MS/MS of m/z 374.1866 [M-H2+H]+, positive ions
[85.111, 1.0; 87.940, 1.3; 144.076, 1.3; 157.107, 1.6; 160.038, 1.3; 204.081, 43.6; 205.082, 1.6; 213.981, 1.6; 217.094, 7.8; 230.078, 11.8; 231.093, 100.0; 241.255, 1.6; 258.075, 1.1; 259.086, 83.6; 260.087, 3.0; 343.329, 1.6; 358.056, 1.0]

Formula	C23H25N3O2
Smiles	C(=O)(c1cccc(NCc2cnc3ccccc3c2)c1)N1CCC(CO)CC1
Instrument	Bruker timsTOF Pro 2
Collision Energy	40 eV
Ccs	207.9
